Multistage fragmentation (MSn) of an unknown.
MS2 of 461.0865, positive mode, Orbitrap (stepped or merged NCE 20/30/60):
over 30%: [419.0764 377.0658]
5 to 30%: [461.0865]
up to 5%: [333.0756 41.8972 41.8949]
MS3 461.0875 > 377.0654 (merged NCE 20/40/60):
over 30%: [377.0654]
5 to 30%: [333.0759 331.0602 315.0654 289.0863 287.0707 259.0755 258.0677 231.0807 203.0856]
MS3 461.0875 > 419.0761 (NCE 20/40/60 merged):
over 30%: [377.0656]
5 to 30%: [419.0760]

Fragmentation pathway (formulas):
C25H17O9+ -(C4H4O2)-> C21H13O7+
C25H17O9+ -(C2H2O)-> C23H15O8+
{"adduct": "[M+H]+", "formula": "C25H16O9", "class": "Benzopyrans / 1-benzopyrans", "name": "5-Carboxyfluorescein diacetate", "smiles": "CC(=O)Oc1ccc2c(c1)Oc1cc(OC(C)=O)ccc1C21OC(=O)c2cc(C(=O)O)ccc21"}
